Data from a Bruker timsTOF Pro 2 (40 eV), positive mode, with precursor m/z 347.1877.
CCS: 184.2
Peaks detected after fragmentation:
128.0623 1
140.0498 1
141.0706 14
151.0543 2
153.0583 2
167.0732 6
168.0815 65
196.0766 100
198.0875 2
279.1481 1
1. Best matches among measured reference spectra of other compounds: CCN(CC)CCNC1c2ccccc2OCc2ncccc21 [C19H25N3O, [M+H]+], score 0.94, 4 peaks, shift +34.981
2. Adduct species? [M+H]+
3. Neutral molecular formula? C21H22N4O
4. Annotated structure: Cc1nc(-c2ccccc2)ccc1C(=O)N1CCCC(n2cccn2)C1
